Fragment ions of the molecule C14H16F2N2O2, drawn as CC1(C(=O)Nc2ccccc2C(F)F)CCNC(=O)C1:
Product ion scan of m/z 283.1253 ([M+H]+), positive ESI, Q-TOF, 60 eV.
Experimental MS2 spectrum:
83.050,100 112.076,20 69.035,9 146.061,8 167.074,6 158.060,6 130.065,6 84.082,5 143.074,4 170.061,4 181.077,4 94.066,4 104.050,4 186.091,4 96.045,3 128.063,3 132.045,3 69.071,3 77.039,3 182.084,3.
Ion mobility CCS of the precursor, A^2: 159.4
